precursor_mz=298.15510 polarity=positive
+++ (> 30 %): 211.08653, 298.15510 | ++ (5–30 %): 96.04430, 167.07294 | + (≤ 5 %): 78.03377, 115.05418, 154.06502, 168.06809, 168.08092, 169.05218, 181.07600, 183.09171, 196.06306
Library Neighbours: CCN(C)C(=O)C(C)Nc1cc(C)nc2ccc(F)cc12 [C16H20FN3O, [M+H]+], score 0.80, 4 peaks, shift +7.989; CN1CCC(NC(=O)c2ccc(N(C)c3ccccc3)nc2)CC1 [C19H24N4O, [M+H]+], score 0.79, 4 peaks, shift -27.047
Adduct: [M+H]+
Formula: C17H19N3O2
Precursor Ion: C17H20N3O2+
Fragments: 211.08653 C13H11N2O+; 167.07294 C12H9N+; 96.04430 C5H6NO+
Neutral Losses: C4H9NO (morpholine) to 211.08653
Rdbe: 10
Groups: urea, benzene ring, pyridine, morpholine
Smiles: Cc1ccc(-c2cccnc2)cc1NC(=O)N1CCOCC1
Instrument: Orbitrap ID-X, MSn scans merged into one pseudo-MS2
Collision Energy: stepped or merged NCE 15/20/40/60
